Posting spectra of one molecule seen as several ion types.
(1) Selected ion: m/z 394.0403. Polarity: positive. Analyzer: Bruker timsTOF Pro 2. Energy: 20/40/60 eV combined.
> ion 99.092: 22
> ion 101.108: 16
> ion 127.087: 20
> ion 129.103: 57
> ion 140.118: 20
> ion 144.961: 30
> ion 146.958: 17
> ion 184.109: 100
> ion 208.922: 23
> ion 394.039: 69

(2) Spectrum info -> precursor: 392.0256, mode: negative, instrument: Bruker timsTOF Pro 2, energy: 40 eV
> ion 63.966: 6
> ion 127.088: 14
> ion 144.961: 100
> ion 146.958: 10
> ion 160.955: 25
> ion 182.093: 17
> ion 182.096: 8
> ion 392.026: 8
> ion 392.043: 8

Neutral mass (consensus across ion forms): 393.0330 from 394.0403 as [M+H]+, 393.0329 from 392.0256 as [M-H]-
Question: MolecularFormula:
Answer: C14H17Cl2N3O4S
Question: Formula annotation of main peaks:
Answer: from the [M+H]+ precursor, 208.922 C6H3Cl2O2S+, 184.109 C8H14N3O2+, 144.961 C6H3Cl2+, 129.103 C6H13N2O+, 99.092 C5H11N2+
Question: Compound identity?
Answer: 2,6-dichloro-N-[2-(4-methyl-3-oxo-1,4-diazepan-1-yl)-2-oxoethyl]benzene-1-sulfonamide
Question: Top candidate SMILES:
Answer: CN1CCCN(C(=O)CNS(=O)(=O)c2c(Cl)cccc2Cl)CC1=O
